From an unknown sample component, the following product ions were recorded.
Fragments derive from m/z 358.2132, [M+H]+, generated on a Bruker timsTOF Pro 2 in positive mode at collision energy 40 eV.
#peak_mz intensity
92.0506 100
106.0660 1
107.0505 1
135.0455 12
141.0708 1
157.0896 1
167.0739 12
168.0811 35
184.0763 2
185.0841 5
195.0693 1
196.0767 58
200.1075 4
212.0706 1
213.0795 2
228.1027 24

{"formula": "C20H27N3O3", "smiles": "COc1cc(CNCC2CN(C)CCO2)ccc1OCc1ccncc1", "name": "({3-methoxy-4-[(pyridin-4-yl)methoxy]phenyl}methyl)[(4-methylmorpholin-2-yl)methyl]amine"}
